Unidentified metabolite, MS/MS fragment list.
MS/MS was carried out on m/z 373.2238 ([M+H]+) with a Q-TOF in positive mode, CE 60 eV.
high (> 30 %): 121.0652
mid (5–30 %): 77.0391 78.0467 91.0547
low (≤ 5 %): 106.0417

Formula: C20H28N4O3
Smiles: n1c(NC(=O)N2CC(C)(C)OC(C)(C)C2)ccn1Cc1ccc(OC)cc1
Name: N-{1-[(4-methoxyphenyl)methyl]-1H-pyrazol-3-yl}-2,2,6,6-tetramethylmorpholine-4-carboxamide
